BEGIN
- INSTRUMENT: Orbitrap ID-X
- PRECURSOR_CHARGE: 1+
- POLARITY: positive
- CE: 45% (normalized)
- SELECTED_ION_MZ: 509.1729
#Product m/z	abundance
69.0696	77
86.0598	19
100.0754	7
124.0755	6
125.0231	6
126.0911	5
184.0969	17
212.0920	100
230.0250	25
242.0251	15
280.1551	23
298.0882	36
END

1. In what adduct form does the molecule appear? [M+H]+
2. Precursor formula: C25H28F3N2O4S+
3. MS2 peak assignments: 280.1551 C15H22NO4+, 212.0920 C10H14NO4+, 69.0696 C5H9+
4. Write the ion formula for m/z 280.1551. C15H22NO4+
5. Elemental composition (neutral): C25H27F3N2O4S
6. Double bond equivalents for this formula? 12
7. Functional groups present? tertiary amine, thioether, benzene ring, pyridine, morpholine, trifluoromethyl
8. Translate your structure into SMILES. C(CCCSc1ccnc2cc(C(F)(F)F)ccc12)COc1coc(CN2CCOCC2)cc1=O
